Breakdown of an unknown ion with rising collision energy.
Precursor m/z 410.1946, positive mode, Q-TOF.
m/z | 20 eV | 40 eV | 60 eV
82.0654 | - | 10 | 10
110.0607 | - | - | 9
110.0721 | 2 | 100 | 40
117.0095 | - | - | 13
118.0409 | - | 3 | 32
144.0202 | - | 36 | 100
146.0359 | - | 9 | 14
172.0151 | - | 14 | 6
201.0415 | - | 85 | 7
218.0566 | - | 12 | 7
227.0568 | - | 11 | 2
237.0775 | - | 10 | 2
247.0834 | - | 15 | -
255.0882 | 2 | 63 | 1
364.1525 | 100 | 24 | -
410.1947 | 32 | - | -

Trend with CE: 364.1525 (C18H18N7O2+) dominant early, 144.0202 (C7H2N3O+) dominant late.
{"adduct": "[M+H]+", "formula": "C20H23N7O3", "smiles": "CCOC(=O)c1cnn2c(C(=O)N3CCC(N(C)c4cccnn4)CC3)ccnc12"}
